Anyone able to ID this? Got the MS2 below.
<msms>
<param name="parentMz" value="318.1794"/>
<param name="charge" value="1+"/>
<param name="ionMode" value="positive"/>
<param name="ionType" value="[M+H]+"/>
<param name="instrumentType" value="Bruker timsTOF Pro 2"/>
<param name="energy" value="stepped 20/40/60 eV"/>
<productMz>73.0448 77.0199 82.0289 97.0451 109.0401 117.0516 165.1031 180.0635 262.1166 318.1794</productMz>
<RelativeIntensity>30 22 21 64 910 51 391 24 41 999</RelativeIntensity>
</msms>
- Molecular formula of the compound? C15H22F3N3O
- Proposed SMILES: Cc1c(C(=O)N2CC(C)(CC(F)(F)F)C2)cnn1CC(C)C
